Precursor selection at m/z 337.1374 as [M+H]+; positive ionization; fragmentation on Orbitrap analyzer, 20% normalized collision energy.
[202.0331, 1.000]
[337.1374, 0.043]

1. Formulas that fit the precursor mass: C16H23ClF2O3 (-0.8 ppm), C20H20N2OS (+1.5 ppm), C11H24Cl2F2N4O (+1.8 ppm), C17H18F2N2O3 (+4.7 ppm); 32 CHNOPSFCl formulas within 5 ppm
2. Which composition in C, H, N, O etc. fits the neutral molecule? C20H20N2OS
3. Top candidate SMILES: c12ccccc1ccnc2SCC(=O)Nc1c(C)cc(C)cc1C
